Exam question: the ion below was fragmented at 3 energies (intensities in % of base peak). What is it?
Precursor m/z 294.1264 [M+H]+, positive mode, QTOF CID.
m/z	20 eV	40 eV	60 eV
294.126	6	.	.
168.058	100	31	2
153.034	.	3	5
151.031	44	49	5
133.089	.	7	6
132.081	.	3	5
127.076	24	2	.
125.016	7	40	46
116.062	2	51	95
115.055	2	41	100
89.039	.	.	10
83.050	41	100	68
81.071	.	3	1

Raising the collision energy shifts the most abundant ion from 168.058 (C9H11ClN+) to 115.055 (C9H7+).
Fragmentation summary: 168.058 C9H11ClN+, 151.031 C9H8Cl+, 127.076 C7H11O2+, 125.016 C7H6Cl+, 116.062 C9H8+, 115.055 C9H7+, 83.050 C5H7O+
Which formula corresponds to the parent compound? C16H20ClNO2
Name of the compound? N-[(1R,2S)-2-(4-chlorophenyl)cyclopropyl]-2-(oxan-4-yl)acetamide
Translate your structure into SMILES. O=C(CC1CCOCC1)NC1CC1c1ccc(Cl)cc1
